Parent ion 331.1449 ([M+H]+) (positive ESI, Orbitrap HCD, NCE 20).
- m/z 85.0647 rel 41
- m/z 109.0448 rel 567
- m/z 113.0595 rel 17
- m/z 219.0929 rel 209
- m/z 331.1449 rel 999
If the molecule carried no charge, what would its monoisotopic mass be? 330.1380. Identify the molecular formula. C18H19FN2O3. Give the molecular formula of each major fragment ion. 219.0929 C12H12FN2O+; 109.0448 C7H6F+; 85.0647 C5H9O+. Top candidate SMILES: O=C(Nc1ccc(=O)n(Cc2cccc(F)c2)c1)C1CCCOC1.
